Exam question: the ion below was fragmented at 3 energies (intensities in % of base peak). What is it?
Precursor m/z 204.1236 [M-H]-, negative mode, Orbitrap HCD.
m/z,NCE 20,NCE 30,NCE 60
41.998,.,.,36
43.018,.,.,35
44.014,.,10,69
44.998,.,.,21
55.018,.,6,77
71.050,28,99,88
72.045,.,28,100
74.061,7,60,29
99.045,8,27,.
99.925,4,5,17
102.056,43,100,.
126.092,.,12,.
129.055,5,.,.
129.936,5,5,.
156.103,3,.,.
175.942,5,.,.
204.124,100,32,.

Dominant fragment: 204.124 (C9H18NO4-) at low energy, 72.045 (C3H6NO-) at high energy.
1. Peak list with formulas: 126.092 C7H12NO-, 102.056 C4H8NO2-, 99.045 C5H7O2-, 74.061 C3H8NO-, 72.045 C3H6NO-, 71.050 C4H7O-, 55.018 C3H3O-, 44.014 CH2NO-
2. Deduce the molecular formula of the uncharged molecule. C9H19NO4
3. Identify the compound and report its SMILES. CC(C)(CO)C(O)C(=O)NCCCO
